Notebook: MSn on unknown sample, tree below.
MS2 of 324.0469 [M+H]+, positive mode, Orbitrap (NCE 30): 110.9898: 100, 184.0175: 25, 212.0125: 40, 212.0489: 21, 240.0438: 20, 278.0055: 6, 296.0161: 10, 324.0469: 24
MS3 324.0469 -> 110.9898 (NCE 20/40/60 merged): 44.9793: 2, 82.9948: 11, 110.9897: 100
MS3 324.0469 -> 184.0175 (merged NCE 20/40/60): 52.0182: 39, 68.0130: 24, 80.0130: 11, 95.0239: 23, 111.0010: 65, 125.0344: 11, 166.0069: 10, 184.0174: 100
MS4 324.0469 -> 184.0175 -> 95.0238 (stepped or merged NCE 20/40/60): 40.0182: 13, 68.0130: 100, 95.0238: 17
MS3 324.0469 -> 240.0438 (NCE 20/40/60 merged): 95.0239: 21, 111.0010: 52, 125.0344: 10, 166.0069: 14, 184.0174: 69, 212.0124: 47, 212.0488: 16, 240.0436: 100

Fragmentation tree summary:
C13H14N3O3S2+ -(C8H11N3O2S)-> C5H3OS+
C13H14N3O3S2+ -(C7H8OS)-> C6H6N3O2S+
C13H14N3O3S2+ -(C4H4S)-> C9H10N3O3S+
Question: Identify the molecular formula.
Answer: C13H13N3O3S2
Question: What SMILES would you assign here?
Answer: CCOC(=O)c1cnc(SCC(=O)c2cccs2)nc1N
Question: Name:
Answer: ethyl 4-amino-2-{[2-oxo-2-(2-thienyl)ethyl]sulfanyl}-5-pyrimidinecarboxylate
